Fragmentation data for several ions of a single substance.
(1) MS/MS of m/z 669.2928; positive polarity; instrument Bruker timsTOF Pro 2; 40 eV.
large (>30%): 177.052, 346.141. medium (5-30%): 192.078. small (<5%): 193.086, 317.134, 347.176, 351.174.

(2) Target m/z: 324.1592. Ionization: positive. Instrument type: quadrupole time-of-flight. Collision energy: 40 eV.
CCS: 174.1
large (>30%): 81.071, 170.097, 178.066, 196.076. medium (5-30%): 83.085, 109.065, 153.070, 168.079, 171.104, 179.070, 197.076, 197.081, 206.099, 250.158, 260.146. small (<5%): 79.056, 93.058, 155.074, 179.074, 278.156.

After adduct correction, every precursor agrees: 323.1518 from 669.2928 as [2M+Na]+, 323.1519 from 324.1592 as [M+H]+.
Formula	C20H21NO3
Fragments	from the [2M+Na]+ precursor, 346.141 C20H21NNaO3+, 192.078 C12H11NNa+, 177.052 C8H10NaO3+
Smiles	O=C(Nc1ccccc1-c1ccccc1)C1CCCCC1C(=O)O
